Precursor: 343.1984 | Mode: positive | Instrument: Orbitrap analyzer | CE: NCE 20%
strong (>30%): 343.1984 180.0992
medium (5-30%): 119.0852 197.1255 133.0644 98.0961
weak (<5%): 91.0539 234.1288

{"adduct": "[M+H]+", "formula": "C18H25F3N2O", "fragments": "197.1255 C8H16F3N2+; 180.0992 C8H13F3N+; 133.0644 C9H9O+; 119.0852 C9H11+; 98.0961 C6H12N+", "smiles": "CCC(C(=O)NCC1CCN(CC(F)(F)F)CC1)c1ccccc1"}
